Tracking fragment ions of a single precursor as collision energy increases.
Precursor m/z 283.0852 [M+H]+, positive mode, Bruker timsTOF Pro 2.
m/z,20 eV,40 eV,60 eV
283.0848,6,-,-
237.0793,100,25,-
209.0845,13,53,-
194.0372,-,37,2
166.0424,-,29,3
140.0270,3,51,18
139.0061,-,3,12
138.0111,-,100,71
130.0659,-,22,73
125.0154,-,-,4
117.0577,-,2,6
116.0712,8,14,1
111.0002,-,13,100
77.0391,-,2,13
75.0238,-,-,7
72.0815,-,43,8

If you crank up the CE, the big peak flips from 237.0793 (C12H14ClN2O+) to 111.0002 (C6H4Cl+).
{"fragments": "237.0793 C12H14ClN2O+; 209.0845 C11H14ClN2+; 194.0372 C10H9ClNO+; 166.0424 C9H9ClN+; 140.0270 C7H7ClN+; 138.0111 C7H5ClN+; 130.0659 C9H8N+; 116.0712 C5H10NO2+", "formula": "C13H15ClN2O3", "name": "2-{[1-(2-chlorophenyl)-2-oxopyrrolidin-3-yl](methyl)amino}acetic acid", "smiles": "CN(CC(=O)O)C1CCN(c2ccccc2Cl)C1=O"}
